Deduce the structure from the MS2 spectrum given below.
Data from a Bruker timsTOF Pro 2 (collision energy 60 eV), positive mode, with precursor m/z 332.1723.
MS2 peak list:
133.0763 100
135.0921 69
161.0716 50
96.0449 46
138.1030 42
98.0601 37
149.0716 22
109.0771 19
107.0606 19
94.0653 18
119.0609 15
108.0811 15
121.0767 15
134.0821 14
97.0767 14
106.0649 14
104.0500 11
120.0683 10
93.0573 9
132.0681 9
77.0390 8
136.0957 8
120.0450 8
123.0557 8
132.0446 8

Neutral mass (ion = [M+H]+): 332.1723 - 1.0073 = 331.1650 Da.
Note: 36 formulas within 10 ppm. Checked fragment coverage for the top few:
C16H21N5O3 +1.8 ppm, 100%
C10H22N9O2P +4.9 ppm, 98%
C14H20F3N5O +9.1 ppm, 96%
Final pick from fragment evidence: C16H21N5O3, at +1.8 ppm, RDBE 9.
Assigned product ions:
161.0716 C9H9N2O+, loss of C7H13N3O2
138.1030 C7H12N3+, loss of C9H10N2O3
135.0921 C8H11N2+, loss of C8H11N3O3
133.0763 C8H9N2+, loss of C8H13N3O3
96.0449 C5H6NO+, loss of C11H16N4O2
Substructures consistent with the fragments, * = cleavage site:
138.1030 *C(c1cnn(C)c1C)N(*)C
96.0449 *Cc1cc(C)no1
So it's Cc1cc(CNC(=O)C2CC(=O)N(C)C2c2cnn(C)c2C)on1, which fits C16H21N5O3.
